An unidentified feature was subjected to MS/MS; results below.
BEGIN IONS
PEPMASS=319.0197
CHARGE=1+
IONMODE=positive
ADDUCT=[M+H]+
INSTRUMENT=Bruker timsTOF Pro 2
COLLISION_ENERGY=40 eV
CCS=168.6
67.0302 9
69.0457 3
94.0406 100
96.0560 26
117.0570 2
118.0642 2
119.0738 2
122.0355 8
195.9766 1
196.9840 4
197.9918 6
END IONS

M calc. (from [M+H]+): 319.0197 - 1.0073 = 318.0124 Da
Allowing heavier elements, C13H11BrN4O fits at +2.5 ppm (RDBE 10).
Consistent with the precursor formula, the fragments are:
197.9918 C8H9BrN+, loss of C5H3N3O
196.9840 C8H8BrN+, loss of C5H4N3O
122.0355 C5H4N3O+, loss of C8H8BrN
96.0560 C4H6N3+, loss of C9H6BrNO
94.0406 C4H4N3+, loss of C9H8BrNO
Result: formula C13H11BrN4O, SMILES Nc1nccnc1C(=O)N1CCc2cc(Br)ccc21
